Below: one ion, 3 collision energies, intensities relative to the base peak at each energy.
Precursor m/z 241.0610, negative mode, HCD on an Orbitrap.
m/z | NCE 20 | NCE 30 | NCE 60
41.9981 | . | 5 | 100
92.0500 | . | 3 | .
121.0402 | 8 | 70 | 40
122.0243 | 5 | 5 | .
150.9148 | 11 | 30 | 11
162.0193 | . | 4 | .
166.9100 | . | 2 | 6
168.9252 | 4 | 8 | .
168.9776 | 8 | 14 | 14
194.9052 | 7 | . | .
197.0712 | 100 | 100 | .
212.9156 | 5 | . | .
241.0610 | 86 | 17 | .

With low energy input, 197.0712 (C12H9N2O-) is the prominent product ion; with high energy input, 41.9981 (CNO-) is.
adduct: [M-H]-
formula: C13H10N2O3
smiles: O=C(O)c1cccc(NC(=O)c2cccnc2)c1
name: 3-[(pyridin-3-ylcarbonyl)amino]benzoic acid
